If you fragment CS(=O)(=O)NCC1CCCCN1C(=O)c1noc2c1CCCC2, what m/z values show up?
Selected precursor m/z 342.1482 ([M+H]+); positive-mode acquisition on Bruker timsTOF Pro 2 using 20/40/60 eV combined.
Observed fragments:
96.0817,6.3
98.0975,6.4
122.0610,7.9
124.0772,6.5
141.1033,30.6
150.0559,21.1
219.0809,14.1
246.1613,24.0
247.1457,88.2
264.1708,5.3
324.1389,21.6
342.1487,100.0
Ion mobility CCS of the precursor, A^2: 174.4
